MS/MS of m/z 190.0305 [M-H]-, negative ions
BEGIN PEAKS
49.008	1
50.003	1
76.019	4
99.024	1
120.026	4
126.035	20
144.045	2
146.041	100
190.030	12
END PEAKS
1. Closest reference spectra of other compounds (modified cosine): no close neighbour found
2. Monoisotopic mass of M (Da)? 191.0383
3. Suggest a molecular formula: C10H6FNO2
4. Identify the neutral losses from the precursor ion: CO2 (carbon dioxide) to 146.041
5. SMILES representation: c1nccc2cc(F)cc(C(=O)O)c12
6. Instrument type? Orbitrap ID-X
7. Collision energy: stepped or merged NCE 15/20/60
